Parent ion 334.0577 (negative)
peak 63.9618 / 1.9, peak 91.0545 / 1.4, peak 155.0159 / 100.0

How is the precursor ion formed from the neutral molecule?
[M-H]-
Suggest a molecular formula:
C16H17NO3S2
Which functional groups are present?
sulfone; methoxy; benzene ring
What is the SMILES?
COc1cccc(C(=S)NCS(=O)(=O)c2ccc(C)cc2)c1
Identify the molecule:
3-methoxy-N-[(4-methylphenyl)sulfonylmethyl]benzenecarbothioamide
MS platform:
Orbitrap ID-X
CE:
20% (normalized)
